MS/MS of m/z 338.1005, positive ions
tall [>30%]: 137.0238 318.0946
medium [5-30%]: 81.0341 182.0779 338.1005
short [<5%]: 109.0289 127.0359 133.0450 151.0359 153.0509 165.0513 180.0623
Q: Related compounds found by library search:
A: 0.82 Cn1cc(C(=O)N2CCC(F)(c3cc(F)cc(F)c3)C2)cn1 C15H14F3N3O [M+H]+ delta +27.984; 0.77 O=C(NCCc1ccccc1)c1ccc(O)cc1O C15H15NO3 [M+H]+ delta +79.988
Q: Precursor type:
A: [M+H]+
Q: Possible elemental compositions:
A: C17H14F3NO3 (+1.9 ppm), C11H17ClFN5O4 (-6.2 ppm), C16H16FNO6 (-8.7 ppm); 82 CHNOPSFCl formulas within 10 ppm
Q: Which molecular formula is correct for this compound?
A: C17H14F3NO3
Q: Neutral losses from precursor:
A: FH (hydrogen fluoride) to 318.0946
Q: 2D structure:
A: O=C(c1ccc(O)cc1O)N1CCC(F)(c2cc(F)cc(F)c2)C1
Q: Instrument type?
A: Bruker timsTOF Pro 2
Q: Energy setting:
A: 20/40/60 eV combined
Q: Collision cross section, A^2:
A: 178.5
